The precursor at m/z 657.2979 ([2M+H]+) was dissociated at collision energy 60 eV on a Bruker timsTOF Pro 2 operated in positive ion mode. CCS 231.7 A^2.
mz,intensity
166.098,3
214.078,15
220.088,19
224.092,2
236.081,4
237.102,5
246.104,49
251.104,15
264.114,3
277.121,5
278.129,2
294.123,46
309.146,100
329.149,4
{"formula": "C16H17FN6O", "smiles": "COC1CC(c2nncn2C)N(c2ncnc3cccc(F)c23)C1"}
